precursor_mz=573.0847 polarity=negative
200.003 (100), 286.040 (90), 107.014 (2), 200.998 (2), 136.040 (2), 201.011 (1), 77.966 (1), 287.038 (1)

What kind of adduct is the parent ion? [2M-H]-
Candidate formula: C11H13NO6S
Major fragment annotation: 286.040 C11H12NO6S-, 200.003 C7H6NO4S-
Top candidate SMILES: CC(CC(=O)O)NS(=O)(=O)c1cccc2c1OCO2
Proper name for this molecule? 3-(1,3-dioxaindane-4-sulfonamido)butanoic acid
Instrument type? Bruker timsTOF Pro 2
CE: 20/40/60 eV combined
CCS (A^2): 212.7
